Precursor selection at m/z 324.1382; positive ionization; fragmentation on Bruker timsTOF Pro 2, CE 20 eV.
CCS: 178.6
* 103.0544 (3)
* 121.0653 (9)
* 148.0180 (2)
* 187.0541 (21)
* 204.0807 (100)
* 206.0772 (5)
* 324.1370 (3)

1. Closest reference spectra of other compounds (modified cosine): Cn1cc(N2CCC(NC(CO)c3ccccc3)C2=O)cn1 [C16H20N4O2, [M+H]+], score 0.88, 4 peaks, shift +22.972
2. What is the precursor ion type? [M+H]+
3. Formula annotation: C15H21N3O3S
4. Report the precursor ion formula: C15H22N3O3S+
5. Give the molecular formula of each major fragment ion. 121.0653 C8H9O+
6. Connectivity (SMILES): CC(C)Cn1cnc(S(=O)(=O)NC(CO)c2ccccc2)c1
